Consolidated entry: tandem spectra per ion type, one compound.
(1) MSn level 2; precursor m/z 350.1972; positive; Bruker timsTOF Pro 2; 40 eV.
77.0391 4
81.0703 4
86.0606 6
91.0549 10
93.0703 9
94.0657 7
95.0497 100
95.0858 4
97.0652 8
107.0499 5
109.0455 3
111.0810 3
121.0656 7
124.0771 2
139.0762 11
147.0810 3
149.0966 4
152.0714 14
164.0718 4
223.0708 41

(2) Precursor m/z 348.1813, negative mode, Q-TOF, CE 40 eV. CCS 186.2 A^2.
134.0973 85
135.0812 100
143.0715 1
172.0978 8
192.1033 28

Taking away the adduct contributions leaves 349.1899 from 350.1972 as [M+H]+; 349.1886 from 348.1813 as [M-H]-.
Q: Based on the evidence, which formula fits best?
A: C19H27NO5
Q: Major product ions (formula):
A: from the [M+H]+ precursor, 152.0714 C8H10NO2+, 139.0762 C8H11O2+, 95.0497 C6H7O+, 93.0703 C7H9+, 91.0549 C7H7+
Q: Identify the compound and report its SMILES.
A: CC(C)c1ccccc1OCC(=O)NCC(C(=O)O)C1CCOCC1
